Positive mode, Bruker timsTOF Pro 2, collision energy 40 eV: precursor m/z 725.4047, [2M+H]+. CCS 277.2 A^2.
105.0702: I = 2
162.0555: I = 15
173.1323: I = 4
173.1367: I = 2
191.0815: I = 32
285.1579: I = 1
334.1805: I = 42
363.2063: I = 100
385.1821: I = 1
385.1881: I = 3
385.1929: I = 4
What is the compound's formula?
C23H26N2O2
Annotate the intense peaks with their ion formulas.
363.2063 C23H27N2O2+; 334.1805 C22H24NO2+; 191.0815 C10H11N2O2+; 173.1323 C13H17+; 162.0555 C9H8NO2+
Rings/DBs:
12
Detected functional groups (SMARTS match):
amide; lactam; benzene ring
Annotation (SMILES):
CC1(c2ccccc2)CCC(NC(=O)C2CNC(=O)c3ccccc32)CC1
